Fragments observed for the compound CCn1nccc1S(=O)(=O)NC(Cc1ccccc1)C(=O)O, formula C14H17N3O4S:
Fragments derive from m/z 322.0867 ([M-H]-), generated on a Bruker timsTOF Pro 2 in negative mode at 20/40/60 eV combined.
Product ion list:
moderate (5-30%) | 67.031 [C3H3N2-] 77.966 [NO2S-] 95.062 [C5H7N2-] 146.003 [C3H4N3O2S-]
intense (>30%) | 159.023 [C5H7N2O2S-] 174.035 [C5H8N3O2S-] 322.087 [C14H16N3O4S-]
CCS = 168.3
